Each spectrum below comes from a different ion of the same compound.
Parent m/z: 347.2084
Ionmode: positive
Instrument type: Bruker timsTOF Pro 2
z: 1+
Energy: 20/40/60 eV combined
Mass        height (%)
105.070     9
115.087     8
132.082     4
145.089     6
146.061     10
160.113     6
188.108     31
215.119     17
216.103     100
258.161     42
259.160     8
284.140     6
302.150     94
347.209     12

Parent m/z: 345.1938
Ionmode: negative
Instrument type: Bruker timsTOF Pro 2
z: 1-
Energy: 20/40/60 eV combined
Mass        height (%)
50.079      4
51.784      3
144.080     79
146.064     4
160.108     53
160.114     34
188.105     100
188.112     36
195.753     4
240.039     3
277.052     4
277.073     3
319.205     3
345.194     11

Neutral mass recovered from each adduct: 346.2011 from 347.2084 as [M+H]+; 346.2011 from 345.1938 as [M-H]-.
{"formula": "C18H26N4O3", "fragments": "from the [M+H]+ precursor, 302.150 C16H20N3O3+, 258.161 C15H20N3O+, 216.103 C13H14NO2+, 215.119 C13H15N2O+, 188.108 C12H14NO+", "name": "N-{2-[(dimethylcarbamoyl)amino]ethyl}-1-(3,5-dimethylphenyl)-2-oxopyrrolidine-3-carboxamide", "smiles": "Cc1cc(C)cc(N2CCC(C(=O)NCCNC(=O)N(C)C)C2=O)c1"}
